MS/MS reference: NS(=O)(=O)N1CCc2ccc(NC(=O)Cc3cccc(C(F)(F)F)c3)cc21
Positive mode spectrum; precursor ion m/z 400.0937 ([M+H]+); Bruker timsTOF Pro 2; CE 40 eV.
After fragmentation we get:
peak_mz	norm. int.
106.0653	34
116.0495	8
117.0569	4
124.0559	9
131.0605	6
132.0677	5
133.0764	100
134.0603	6
141.0511	4
159.0419	28
167.0307	9
264.0999	5
292.0948	19
299.0998	14
301.0964	7
319.1055	11
